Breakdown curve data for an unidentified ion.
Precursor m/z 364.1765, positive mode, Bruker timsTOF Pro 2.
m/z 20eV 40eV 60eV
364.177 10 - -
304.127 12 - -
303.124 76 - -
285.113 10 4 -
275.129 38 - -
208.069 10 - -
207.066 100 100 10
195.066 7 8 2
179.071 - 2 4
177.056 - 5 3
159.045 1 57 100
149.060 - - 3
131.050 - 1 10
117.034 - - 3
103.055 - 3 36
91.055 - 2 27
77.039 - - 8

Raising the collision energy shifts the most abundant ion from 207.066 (C11H11O4+) to 159.045 (C10H7O2+).
Which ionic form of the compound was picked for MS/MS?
[M+H]+
Which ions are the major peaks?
303.124 C17H19O5+, 285.113 C17H17O4+, 275.129 C16H19O4+, 207.066 C11H11O4+, 159.045 C10H7O2+, 103.055 C8H7+, 91.055 C7H7+
Composition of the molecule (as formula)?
C19H25NO6
Assigned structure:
CCONC(=O)CCC(C)=CCc1c(O)c2c(c(C)c1OC)COC2=O
